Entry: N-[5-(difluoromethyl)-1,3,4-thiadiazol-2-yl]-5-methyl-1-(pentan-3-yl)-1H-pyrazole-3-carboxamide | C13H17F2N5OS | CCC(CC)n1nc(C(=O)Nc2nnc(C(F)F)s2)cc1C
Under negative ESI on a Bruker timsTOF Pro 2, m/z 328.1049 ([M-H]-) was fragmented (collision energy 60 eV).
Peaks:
**Large** 81.0461 149.0467 219.1245
**Medium** 151.1244
**Small** 106.0422 161.0472
Ion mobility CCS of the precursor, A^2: 183.1
